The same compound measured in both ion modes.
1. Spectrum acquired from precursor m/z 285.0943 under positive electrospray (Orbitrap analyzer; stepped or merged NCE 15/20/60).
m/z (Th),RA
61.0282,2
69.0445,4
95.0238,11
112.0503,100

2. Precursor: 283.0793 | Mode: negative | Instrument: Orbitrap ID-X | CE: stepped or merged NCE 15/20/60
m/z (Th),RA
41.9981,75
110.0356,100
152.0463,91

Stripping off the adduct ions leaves 284.0870 from 285.0943 as [M+H]+; 284.0866 from 283.0793 as [M-H]-.
Question: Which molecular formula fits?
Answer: C9H12N6O5
Question: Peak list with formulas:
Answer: from the [M+H]+ precursor, 112.0503 C4H6N3O+, 95.0238 C4H3N2O+, 69.0445 C3H5N2+
Question: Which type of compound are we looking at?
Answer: Organooxygen compounds / Carbohydrates and carbohydrate conjugates
Question: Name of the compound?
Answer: 4'-Azidocytidine
Question: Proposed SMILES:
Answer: [N-]=[N+]=NC1(CO)OC(n2ccc(N)nc2=O)C(O)C1O
